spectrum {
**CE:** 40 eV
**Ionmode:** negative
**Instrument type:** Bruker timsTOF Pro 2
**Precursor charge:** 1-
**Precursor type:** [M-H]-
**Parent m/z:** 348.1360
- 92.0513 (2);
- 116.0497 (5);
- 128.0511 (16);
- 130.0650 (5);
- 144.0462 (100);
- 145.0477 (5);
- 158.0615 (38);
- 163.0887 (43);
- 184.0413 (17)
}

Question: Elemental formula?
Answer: C20H19N3O3
Question: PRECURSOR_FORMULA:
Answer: C20H18N3O3-
Question: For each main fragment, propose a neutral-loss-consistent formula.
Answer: 184.0413 C11H6NO2-, 163.0887 C9H11N2O-, 158.0615 C10H8NO-, 144.0462 C9H6NO-, 128.0511 C9H6N-
Question: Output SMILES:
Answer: N(C(=O)Cn1c(=O)ccc2ccccc21)c1cccc(C(=O)N(C)C)c1
